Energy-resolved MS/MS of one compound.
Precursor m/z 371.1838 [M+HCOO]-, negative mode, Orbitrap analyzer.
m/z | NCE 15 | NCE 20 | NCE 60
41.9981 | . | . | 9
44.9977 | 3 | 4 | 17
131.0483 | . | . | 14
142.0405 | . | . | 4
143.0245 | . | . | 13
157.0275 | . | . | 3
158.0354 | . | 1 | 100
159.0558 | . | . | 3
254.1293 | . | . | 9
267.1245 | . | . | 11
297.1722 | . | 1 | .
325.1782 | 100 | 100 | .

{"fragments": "325.1782 C17H21N6O-", "formula": "C17H22N6O", "smiles": "CCn1nnnc1-c1cccc(NC(=O)N2CCC(C3CC3)C2)c1"}
